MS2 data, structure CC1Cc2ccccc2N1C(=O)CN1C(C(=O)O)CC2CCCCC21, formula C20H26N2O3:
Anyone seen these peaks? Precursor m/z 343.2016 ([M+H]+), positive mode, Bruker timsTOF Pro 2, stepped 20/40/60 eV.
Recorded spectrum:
strong (>30%): 182.1185 343.2023
medium (5-30%): 88.0397 109.1018 136.1130 154.1236 297.1966
weak (<5%): 95.0859 134.0975
CCS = 185.2
